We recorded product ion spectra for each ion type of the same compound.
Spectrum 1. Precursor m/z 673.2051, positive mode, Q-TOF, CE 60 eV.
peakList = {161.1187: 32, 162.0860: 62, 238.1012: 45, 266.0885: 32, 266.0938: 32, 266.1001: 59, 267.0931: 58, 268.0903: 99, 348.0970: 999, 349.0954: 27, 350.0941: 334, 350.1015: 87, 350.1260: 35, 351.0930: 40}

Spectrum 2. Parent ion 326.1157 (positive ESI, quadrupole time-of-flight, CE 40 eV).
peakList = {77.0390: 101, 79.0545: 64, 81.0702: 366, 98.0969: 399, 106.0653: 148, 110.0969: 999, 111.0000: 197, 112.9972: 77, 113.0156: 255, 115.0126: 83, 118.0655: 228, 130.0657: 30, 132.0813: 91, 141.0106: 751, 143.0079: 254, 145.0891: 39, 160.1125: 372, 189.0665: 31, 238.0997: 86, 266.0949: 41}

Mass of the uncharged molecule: 325.1079 from 673.2051 as [2M+Na]+, 325.1084 from 326.1157 as [M+H]+.
FORMULA	C16H20ClNO4
FRAGMENTS	from the [2M+Na]+ precursor, 348.0970 C16H20ClNNaO4+; 238.1012 C13H17ClNO+
SMILES	c1cc(OCC(=O)NC2(C(=O)OC)CCCCC2)ccc1Cl
NAME	methyl 1-[2-(4-chlorophenoxy)acetamido]cyclohexane-1-carboxylate
